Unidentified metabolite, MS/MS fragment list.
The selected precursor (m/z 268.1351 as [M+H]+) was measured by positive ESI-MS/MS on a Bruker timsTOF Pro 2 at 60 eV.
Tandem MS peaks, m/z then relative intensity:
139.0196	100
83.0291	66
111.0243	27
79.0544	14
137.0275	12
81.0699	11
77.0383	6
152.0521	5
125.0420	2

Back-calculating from [M+H]+, 268.1351 - 1.0073 yields a neutral mass of 267.1278 Da.
Only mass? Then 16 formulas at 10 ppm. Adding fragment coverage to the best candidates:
C7H18FN7OS +0.2 ppm, 82%
C14H18FNO3 +2.8 ppm, 99%
C10H17N7S +4.5 ppm, 57%
C14H21NO2S -5.5 ppm, 57%
C17H17NO2 +7.1 ppm, 70%
best_formula=C14H18FNO3 ppm_error=+2.8 rdbe=6
Reading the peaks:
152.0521 C8H7FNO+, loss of C6H12O2
139.0196 C7H4FO2+, loss of C7H15NO
137.0275 C7H4FNO+, loss of C7H15O2
111.0243 C6H4FO+, loss of C8H15NO2
83.0291 C5H4F+, loss of C9H15NO3
81.0699 C6H9+, loss of C8H10FNO3
79.0544 C6H7+, loss of C8H12FNO3
77.0383 C6H5+, loss of C8H14FNO3; phenyl
Here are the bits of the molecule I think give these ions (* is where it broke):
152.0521 *c1ccc(C(=O)N(*)C)c(F)c1
139.0196 *C(=O)c1ccc(O)cc1F
111.0243 *c1ccc(O)cc1F
81.0699 *C1CCC(*)CC1
Final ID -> CN(C(=O)c1ccc(O)cc1F)C1CCC(O)CC1 | C14H18FNO3
